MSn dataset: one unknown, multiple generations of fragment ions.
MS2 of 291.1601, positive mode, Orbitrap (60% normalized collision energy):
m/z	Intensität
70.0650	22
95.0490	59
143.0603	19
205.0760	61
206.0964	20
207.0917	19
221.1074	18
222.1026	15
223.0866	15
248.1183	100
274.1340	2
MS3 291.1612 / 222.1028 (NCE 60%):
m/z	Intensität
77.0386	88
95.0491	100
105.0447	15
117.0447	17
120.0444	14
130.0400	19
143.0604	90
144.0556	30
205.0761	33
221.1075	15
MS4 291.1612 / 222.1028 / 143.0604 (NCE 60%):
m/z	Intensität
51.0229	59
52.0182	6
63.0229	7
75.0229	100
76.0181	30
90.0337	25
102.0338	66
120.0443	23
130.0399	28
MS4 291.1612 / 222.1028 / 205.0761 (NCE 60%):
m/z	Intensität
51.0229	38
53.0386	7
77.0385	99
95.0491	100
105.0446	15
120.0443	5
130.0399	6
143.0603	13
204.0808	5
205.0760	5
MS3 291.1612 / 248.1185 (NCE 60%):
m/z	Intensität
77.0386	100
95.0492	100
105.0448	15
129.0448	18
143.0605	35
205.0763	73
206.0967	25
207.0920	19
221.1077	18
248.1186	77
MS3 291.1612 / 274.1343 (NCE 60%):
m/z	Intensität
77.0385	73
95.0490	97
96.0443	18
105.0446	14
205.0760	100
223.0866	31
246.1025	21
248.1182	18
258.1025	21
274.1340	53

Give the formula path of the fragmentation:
C18H19N4+, minus C4H7N gives C14H12N3+, minus H3N gives C14H9N2+
C18H19N4+, minus C2H5N gives C16H14N3+
C18H19N4+, minus H3N gives C18H16N3+
1. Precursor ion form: [M+H]+
2. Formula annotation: C18H18N4
3. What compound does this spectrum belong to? 4-phenyl-2-(piperazin-1-yl)quinazoline
4. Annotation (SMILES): c1ccc(-c2nc(N3CCNCC3)nc3ccccc23)cc1
